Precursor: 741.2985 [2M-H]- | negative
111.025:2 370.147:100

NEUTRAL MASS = 371.1533
FORMULA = C21H22FNO4
PRECURSOR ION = C42H43F2N2O8-
SMILES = O=C(O)c1ccc(CCC(=O)N2CCC(Oc3ccc(F)cc3)CC2)cc1
INSTRUMENT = Bruker timsTOF Pro 2
COLLISION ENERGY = 40 eV
CCS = 268.9
